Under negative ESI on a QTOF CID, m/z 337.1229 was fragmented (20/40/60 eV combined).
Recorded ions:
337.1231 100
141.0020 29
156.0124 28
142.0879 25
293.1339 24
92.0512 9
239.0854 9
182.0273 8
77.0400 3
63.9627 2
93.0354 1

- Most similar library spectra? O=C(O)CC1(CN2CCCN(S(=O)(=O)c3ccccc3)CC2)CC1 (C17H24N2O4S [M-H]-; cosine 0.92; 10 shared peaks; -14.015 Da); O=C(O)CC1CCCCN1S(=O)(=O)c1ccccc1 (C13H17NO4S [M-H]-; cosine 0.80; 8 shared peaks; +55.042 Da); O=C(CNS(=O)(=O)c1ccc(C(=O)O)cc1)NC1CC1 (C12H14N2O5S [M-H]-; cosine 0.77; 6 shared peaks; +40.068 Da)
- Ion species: [M-H]-
- Neutral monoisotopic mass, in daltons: 338.1300
- Formulas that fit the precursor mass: C16H22N2O4S (+0.4 ppm), C20H14N6 (+6.5 ppm), C12H18N8O2S (+8.4 ppm); 66 CHNOPSFCl formulas within 10 ppm
- Formula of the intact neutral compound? C16H22N2O4S
- Groups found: carboxylic acid; tertiary amine; sulfonamide; benzene ring
- Can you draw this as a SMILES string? O=C(O)C1(CN2CCCN(S(=O)(=O)c3ccccc3)CC2)CC1
